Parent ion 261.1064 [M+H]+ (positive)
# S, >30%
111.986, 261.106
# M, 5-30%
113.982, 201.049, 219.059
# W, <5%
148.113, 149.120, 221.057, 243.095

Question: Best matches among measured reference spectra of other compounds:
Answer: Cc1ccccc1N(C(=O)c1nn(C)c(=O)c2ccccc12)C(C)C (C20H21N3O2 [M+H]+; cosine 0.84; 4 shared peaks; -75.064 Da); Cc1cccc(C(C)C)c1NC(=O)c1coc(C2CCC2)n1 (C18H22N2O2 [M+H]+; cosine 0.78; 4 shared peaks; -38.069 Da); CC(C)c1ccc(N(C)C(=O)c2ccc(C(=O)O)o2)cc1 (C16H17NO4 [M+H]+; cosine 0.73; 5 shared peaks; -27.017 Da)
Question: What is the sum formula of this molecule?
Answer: C14H16N2OS
Question: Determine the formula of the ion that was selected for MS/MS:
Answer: C14H17N2OS+
Question: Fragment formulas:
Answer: 219.059 C11H11N2OS+; 201.049 C11H9N2S+; 111.986 C4H2NOS+
Question: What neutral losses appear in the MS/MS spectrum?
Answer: C3H6 (propene) to 219.059
Question: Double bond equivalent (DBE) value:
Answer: 8
Question: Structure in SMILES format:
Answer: CC(C)c1ccc(N(C)C(=O)c2cscn2)cc1
Question: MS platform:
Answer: Bruker timsTOF Pro 2
Question: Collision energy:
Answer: 20 eV
Question: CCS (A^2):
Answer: 156.4
